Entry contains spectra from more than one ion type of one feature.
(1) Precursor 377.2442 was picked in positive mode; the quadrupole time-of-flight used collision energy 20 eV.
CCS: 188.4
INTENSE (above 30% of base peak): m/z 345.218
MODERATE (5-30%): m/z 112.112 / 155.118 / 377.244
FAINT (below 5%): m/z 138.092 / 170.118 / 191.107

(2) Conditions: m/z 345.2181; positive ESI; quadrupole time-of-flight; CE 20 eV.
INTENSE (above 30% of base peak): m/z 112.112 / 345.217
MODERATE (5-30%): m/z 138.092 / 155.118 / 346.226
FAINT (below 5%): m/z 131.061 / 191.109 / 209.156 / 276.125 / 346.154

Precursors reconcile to 376.2369 from 377.2442 as [M+H]+; 376.2370 from 345.2181 as [M+H-CH3OH]+.
FORMULA: C21H32N2O4
FRAGMENTS: from the [M+H-CH3OH]+ precursor, 191.109 C12H15O2+, 155.118 C8H15N2O+, 138.092 C8H12NO+, 131.061 C8H7N2+, 112.112 C7H14N+
SMILES: COC1(C)CCCN(C(=O)NCC(C)(C)c2ccc3c(c2)OCCO3)CC1
